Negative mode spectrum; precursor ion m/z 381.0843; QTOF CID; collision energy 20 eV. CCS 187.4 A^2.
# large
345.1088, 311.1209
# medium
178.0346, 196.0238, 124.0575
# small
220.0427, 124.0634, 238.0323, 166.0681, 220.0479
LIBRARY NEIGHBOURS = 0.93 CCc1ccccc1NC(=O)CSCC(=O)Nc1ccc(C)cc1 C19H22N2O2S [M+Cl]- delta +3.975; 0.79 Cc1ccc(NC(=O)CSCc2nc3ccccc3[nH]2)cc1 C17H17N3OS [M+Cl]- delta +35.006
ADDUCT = [M+Cl]-
NEUTRAL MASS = 346.1151
FORMULA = C18H19FN2O2S
FRAGMENTS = 345.1088 C18H18FN2O2S-, 196.0238 C9H7FNOS-, 124.0575 C7H7FN-
SMILES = Cc1ccc(NC(=O)CSCC(=O)Nc2cc(F)ccc2C)cc1
